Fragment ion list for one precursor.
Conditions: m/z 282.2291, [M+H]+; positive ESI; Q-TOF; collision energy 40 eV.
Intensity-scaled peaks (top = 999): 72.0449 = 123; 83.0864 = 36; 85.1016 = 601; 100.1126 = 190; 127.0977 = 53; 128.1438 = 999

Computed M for [M+H]+: 282.2291 - 1.0073 = 281.2218
Formula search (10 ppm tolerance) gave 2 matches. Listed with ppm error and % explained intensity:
C14H27N5O +0.9 ppm, 100%
C11H28FN5O2 -3.1 ppm, 89%
Most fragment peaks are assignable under C14H27N5O, so it is kept (+0.9 ppm, RDBE 4).
MS2 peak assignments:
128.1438 C8H18N+, loss of C6H10N4O
127.0977 C5H11N4+, loss of C9H17NO
100.1126 C6H14N+, loss of C8H14N4O
85.1016 C6H13+, loss of C8H15N5O
83.0864 C6H11+, loss of C8H17N5O
72.0449 C3H6NO+, loss of C11H22N4
Interpreted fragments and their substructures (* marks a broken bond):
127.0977 *n1nnnc1C(C)(C)C
100.1126 *NC(C)C(C)(C)C
85.1016 *C(C)C(C)(C)C
83.0864 *C(C)C(C)(C)C
Confirmed: CC(C(=O)NC(C)C(C)(C)C)n1nnnc1C(C)(C)C (C14H27N5O).
